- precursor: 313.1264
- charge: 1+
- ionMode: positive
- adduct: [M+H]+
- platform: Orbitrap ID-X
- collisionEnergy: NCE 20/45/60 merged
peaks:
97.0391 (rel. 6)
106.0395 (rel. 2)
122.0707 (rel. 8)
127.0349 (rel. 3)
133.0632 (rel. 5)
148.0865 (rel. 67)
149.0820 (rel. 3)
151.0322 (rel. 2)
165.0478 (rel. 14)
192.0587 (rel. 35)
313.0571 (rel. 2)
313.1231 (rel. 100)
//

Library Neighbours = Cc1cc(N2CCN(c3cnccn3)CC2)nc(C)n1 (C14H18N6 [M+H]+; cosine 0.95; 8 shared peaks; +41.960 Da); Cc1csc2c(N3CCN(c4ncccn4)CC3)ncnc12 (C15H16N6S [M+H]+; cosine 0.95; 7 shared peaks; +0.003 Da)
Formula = C14H15F3N4O
Precursor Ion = C14H16F3N4O+
Name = 4-({1-[(1-methyl-1H-imidazol-5-yl)methyl]azetidin-3-yl}oxy)-2-(trifluoromethyl)pyridine
Smiles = Cn1cncc1CN1CC(Oc2ccnc(C(F)(F)F)c2)C1
